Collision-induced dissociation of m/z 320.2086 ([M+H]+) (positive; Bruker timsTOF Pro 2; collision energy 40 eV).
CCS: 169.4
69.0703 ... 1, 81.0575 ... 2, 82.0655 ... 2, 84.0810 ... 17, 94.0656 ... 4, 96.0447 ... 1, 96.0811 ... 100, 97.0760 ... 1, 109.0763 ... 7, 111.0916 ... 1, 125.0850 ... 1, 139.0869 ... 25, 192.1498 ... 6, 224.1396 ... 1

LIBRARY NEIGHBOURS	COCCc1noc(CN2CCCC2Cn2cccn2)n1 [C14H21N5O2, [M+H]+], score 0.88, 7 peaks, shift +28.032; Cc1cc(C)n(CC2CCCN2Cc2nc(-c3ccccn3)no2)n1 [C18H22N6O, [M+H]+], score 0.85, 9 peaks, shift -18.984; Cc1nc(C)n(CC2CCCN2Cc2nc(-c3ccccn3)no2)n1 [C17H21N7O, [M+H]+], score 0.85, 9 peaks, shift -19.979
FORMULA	C16H25N5O2
SMILES	COCCc1noc(CN2CCCC2Cn2nc(C)cc2C)n1
